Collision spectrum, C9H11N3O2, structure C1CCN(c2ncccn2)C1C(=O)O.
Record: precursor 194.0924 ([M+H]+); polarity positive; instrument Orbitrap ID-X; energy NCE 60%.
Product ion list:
53.038 6%
96.044 15%
96.055 6%
97.039 37%
106.040 9%
108.055 5%
119.060 8%
121.076 5%
131.060 8%
133.063 30%
146.071 16%
148.087 100%
